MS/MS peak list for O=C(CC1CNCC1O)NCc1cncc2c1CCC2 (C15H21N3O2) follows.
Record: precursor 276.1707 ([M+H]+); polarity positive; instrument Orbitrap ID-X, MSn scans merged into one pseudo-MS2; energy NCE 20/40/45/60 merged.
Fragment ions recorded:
# intense (>30%)
132.081,276.171
# moderate (5-30%)
68.049,77.039,80.049,82.065,89.039,90.046,95.049,105.070,110.060,117.057,130.065,131.073,149.107,164.107
